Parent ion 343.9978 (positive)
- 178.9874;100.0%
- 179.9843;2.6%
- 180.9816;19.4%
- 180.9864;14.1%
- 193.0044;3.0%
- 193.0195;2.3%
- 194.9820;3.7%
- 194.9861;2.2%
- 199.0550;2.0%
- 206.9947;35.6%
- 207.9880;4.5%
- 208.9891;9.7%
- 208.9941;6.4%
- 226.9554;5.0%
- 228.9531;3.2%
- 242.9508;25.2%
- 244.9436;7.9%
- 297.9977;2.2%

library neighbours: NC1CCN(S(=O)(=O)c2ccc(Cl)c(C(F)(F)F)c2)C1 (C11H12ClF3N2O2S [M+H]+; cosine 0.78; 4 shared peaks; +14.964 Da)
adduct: [M+H]+
candidate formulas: C10HF4N7OS (+1.7 ppm), C11H9ClF3NO4S (+3.6 ppm), C16H10NO2PS2 (+4.3 ppm); 105 CHNOPSFCl formulas within 10 ppm
formula: C11H9ClF3NO4S
precursor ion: C11H10ClF3NO4S+
fragments: 242.9508 C9H4ClO4S+; 178.9874 C7H3ClF3+
smiles: O=C(O)C1CCN1S(=O)(=O)c1cc(C(F)(F)F)ccc1Cl
instrument: Bruker timsTOF Pro 2
collision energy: 40 eV
ccs: 163.4
